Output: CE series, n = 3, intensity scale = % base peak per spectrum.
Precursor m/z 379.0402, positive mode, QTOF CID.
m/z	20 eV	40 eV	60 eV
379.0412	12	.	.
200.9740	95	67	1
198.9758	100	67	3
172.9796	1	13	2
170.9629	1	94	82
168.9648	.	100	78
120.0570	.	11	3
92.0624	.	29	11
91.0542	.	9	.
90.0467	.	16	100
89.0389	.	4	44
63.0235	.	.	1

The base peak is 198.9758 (C8H8BrO+) when the collision energy is low and 90.0467 (C7H6+) when it is high.
- Ion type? [M+H]+
- Which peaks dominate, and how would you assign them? 198.9758 C8H8BrO+; 168.9648 C7H6Br+; 92.0624 C7H8+; 90.0467 C7H6+; 89.0389 C7H5+
- Predicted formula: C15H15BrN4O3
- Identify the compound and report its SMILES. n1cn(Cc2cc(Br)ccc2OC)c2c(=O)n(C)c(=O)n(C)c12
